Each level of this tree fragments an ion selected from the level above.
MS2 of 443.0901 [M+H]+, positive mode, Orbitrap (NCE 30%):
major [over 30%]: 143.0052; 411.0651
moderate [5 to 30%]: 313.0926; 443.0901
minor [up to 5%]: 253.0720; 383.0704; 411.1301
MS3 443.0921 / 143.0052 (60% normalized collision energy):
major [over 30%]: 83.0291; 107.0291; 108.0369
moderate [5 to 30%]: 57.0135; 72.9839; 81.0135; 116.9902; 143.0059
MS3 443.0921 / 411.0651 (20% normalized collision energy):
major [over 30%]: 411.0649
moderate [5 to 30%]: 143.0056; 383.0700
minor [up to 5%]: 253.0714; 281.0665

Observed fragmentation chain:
C21H17ClFN4O4+, minus C14H12N4O4 gives C7H5ClF+
C21H17ClFN4O4+, minus CH4O gives C20H13ClFN4O3+
Give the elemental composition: C21H16ClFN4O4. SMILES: COC(=O)c1cccc(-n2ccn3c(=O)n(Cc4c(F)cccc4Cl)nc3c2=O)c1C.
